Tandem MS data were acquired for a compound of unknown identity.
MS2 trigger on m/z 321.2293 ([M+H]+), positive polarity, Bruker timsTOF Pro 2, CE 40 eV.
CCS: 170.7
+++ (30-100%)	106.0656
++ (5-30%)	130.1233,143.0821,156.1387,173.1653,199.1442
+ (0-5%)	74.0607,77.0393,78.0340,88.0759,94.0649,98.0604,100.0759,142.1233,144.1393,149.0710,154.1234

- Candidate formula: C17H28N4O2
- Output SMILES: CC(C)CN1CCOC(CNC(=O)NCCc2ccncc2)C1
